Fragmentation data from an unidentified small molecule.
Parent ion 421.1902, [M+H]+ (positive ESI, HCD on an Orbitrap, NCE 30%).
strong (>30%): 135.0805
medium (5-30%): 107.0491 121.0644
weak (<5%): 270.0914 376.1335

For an [M+H]+ ion, the uncharged species has mass 421.1902 - 1.0073 = 420.1829 Da.
With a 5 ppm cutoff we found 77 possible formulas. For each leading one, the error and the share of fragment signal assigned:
C20H28N4O4S -0.5 ppm, 98%
C18H22F2N8O2 -1.1 ppm, 100%
C21H21FN8O +1.6 ppm, 100%
C28H24N2O2 -2.0 ppm, 100%
C13H28N10O2S2 -2.1 ppm, 100%
Candidates C20H28N4O4S and C28H24N2O2 explain the spectrum equally; C20H28N4O4S is correct (-0.5 ppm, RDBE 9).
The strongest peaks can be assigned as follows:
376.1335 C18H22N3O4S+, loss of C2H7N
135.0805 C9H11O+, loss of C11H18N4O3S
121.0644 C8H9O+, loss of C12H20N4O3S
107.0491 C7H7O+, loss of C13H22N4O3S; hydroxybenzyl
Assign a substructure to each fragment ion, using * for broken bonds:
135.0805 *Cc1ccc(OCC)cc1
121.0644 *c1ccc(OCC)cc1
Verdict: N-[(4-ETHOXYPHENYL)METHYL]-1-[(1-ETHYL-1H-IMIDAZOL-4-YL)SULFONYL]PIPERIDINE-4-CARBOXAMIDE, formula C20H28N4O4S, SMILES CCOc1ccc(CNC(=O)C2CCN(S(=O)(=O)c3cn(CC)cn3)CC2)cc1.
